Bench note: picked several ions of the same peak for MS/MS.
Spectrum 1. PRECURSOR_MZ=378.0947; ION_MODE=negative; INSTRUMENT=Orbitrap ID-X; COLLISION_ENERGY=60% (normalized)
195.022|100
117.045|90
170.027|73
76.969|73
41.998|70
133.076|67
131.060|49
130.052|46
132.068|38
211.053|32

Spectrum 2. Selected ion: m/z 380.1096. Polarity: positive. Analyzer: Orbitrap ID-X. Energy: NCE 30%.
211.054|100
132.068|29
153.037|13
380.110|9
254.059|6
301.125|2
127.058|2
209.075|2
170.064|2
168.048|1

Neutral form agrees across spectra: 379.1020 from 378.0947 as [M-H]-, 379.1023 from 380.1096 as [M+H]+.
Q: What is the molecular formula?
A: C17H21N3O3S2
Q: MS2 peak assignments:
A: from the [M+H]+ precursor, 254.059 C10H12N3O3S+; 211.054 C9H11N2O2S+; 153.037 C8H9OS+; 132.068 C8H8N2+
Q: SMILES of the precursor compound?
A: CCCc1cc(C(=O)NN=C(C)c2ccc(NS(C)(=O)=O)cc2)cs1
